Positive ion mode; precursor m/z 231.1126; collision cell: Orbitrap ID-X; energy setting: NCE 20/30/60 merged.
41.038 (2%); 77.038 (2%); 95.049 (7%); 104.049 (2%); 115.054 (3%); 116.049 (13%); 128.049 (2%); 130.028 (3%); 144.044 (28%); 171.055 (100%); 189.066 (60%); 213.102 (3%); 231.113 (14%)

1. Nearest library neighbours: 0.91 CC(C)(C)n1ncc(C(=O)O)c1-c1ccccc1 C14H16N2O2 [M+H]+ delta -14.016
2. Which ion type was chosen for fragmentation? [M+H]+
3. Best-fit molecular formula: C13H14N2O2
4. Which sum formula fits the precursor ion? C13H15N2O2+
5. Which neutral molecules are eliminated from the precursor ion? H2O (water) to 213.102; C3H6 (propene) to 189.066
6. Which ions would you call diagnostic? 77.038 = phenyl
7. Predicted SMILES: CC(C)n1ncc(C(=O)O)c1-c1ccccc1
